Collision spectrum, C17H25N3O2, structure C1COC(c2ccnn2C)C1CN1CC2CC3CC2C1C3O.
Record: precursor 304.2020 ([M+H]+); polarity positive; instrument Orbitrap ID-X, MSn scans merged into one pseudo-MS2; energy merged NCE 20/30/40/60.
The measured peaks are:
strong (>30%): 165.1022 152.1068 304.2018
medium (5-30%): 119.0603 134.0837 140.1069 82.0649 135.0915 93.0697 83.0489 106.0649 95.0602 95.0490 91.0541 133.0759
weak (<5%): 55.0541
